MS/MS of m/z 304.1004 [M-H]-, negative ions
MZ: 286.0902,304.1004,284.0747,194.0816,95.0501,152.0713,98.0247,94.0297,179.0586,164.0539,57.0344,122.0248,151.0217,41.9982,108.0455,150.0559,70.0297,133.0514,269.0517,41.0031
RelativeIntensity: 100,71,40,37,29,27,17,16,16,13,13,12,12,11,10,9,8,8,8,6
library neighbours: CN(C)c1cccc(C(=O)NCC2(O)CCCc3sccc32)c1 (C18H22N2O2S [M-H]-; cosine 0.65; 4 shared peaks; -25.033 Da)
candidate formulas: C11H19F4NO2S (+1.4 ppm), C9H16FN7O2S (+2.1 ppm), C16H19NO3S (-2.9 ppm); 20 CHNOPSFCl formulas within 5 ppm
formula: C16H19NO3S
precursor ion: C16H18NO3S-
smiles: C1(O)(CNC(=O)c2cc(C)oc2C)CCCc2sccc21
instrument: Orbitrap ID-X, MSn scans merged into one pseudo-MS2
collision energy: merged NCE 20/30/40/60
